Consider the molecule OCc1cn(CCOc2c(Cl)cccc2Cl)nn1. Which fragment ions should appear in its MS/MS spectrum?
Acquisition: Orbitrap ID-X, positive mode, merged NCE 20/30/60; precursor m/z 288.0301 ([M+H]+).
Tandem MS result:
mass: [206.0369, 188.9868, 174.9714, 242.0135, 80.0494, 81.0572, 288.0304, 139.0057, 129.0101, 162.9712, 128.0023, 112.0073]
ab: [100, 61, 57, 49, 45, 37, 36, 30, 29, 22, 21, 18]
ion: [null, "C8H7Cl2O+", "C7H5Cl2O+", null, null, null, "C11H12Cl2N3O2+", null, "C6H6ClO+", "C6H5Cl2O+", null, "C6H5Cl+"]
